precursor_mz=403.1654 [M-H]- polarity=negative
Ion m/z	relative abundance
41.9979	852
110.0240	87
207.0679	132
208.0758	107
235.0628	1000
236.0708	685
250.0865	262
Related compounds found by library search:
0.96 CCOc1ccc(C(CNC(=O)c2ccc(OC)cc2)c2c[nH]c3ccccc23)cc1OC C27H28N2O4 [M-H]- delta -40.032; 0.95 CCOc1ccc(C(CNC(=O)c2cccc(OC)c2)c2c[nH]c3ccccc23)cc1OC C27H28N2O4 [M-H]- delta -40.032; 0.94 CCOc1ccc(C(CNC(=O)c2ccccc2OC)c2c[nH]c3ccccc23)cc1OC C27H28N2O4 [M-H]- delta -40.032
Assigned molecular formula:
C24H24N2O4
Annotate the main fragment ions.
250.0865 C16H12NO2-; 236.0708 C15H10NO2-; 235.0628 C15H9NO2-; 208.0758 C14H10NO-; 41.9979 CNO-
What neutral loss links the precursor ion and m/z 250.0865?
C8H11NO2
Which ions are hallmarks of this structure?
41.9979 = cyanate
What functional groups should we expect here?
amide, methoxy, benzene ring, indole, furan
Structure, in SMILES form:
CCOc1ccc(C(CNC(=O)c2ccco2)c2c[nH]c3ccccc23)cc1OC
Which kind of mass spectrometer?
Orbitrap ID-X
Energy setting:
60% (normalized)
